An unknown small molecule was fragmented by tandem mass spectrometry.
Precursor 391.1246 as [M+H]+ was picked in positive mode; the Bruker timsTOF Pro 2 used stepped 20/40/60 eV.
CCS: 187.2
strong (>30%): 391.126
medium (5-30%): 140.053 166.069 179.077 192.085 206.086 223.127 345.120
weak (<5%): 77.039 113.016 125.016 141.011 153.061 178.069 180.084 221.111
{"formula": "C20H23ClN2O2S", "smiles": "O=C(O)C(c1cccc(Cl)c1)N1CCC(c2nc3c(s2)CCCC3)CC1", "name": "2-(3-chlorophenyl)-2-[4-(4,5,6,7-tetrahydro-1,3-benzothiazol-2-yl)piperidin-1-yl]acetic acid"}
